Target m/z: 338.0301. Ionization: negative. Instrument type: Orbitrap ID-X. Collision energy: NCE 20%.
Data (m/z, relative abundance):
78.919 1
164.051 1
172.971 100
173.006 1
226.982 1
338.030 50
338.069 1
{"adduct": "[M-H]-", "formula": "C14H15BrFN3O", "smiles": "Cc1nn(CCC(=O)Nc2ccc(F)cc2)c(C)c1Br"}
